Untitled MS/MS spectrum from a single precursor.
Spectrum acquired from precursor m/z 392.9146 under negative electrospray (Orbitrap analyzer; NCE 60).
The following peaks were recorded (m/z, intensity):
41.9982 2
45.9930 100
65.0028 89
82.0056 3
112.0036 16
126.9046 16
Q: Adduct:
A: [M+Cl]-
Q: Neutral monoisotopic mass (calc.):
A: 357.9451
Q: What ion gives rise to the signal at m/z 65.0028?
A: C4HO-
Q: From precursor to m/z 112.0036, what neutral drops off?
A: C7H5ClINO
Q: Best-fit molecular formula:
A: C11H7IN2O4
Q: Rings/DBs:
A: 9
Q: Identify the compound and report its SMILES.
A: O=C(Nc1ccc(I)cc1)c1ccc([N+](=O)[O-])o1
